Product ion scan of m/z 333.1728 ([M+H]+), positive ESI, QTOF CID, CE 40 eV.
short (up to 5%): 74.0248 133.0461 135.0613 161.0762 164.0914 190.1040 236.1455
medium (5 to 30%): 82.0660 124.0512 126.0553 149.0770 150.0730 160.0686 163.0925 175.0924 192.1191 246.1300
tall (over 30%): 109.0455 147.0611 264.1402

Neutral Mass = 332.1649
Formula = C17H21FN4O2
Smiles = C1CC(O)(Cc2cccc(F)c2)CCN1C(=O)CCn1cncn1
